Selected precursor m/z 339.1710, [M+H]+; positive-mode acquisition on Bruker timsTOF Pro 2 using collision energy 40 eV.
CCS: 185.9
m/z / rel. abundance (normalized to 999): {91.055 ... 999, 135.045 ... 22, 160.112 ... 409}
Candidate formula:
C20H22N2O3
Propose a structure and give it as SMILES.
O=C(O)c1ccc(CNC(=O)C2CCCN2Cc2ccccc2)cc1
